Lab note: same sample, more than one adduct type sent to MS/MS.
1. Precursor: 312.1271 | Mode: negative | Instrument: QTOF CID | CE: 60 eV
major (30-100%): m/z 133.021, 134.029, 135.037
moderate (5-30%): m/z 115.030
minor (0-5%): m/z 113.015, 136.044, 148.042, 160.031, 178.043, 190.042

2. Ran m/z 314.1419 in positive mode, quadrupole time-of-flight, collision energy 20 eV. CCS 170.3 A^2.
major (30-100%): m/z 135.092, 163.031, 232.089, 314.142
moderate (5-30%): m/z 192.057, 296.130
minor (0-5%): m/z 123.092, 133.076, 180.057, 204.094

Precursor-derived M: 313.1344 from 312.1271 as [M-H]-; 313.1346 from 314.1419 as [M+H]+.
{"formula": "C16H16FN5O", "fragments": "from the [M+H]+ precursor, 296.130 C16H15FN5+; 232.089 C12H11FN3O+; 192.057 C9H7FN3O+; 180.057 C8H7FN3O+; 163.031 C8H4FN2O+", "smiles": "Cn1cc(C2CCCN2C(=O)c2cc(F)cc3[nH]cnc23)cn1"}
